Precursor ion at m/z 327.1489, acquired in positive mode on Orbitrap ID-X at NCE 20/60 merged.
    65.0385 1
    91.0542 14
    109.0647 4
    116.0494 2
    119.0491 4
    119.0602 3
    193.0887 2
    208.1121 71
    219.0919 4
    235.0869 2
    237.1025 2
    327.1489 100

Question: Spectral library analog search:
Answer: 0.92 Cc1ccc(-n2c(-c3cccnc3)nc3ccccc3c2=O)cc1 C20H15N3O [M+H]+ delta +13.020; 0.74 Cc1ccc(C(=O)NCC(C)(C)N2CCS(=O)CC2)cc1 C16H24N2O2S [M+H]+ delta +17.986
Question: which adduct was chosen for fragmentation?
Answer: [M+H]+
Question: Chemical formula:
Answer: C22H18N2O
Question: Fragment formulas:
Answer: 219.0919 C15H11N2+; 91.0542 C7H7+
Question: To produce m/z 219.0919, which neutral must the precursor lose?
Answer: C7H8O
Question: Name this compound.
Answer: 2-(2-methylphenyl)-3-(3-methylphenyl)-4(3H)-quinazolinone
Question: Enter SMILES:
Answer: Cc1cccc(-n2c(-c3ccccc3C)nc3ccccc3c2=O)c1
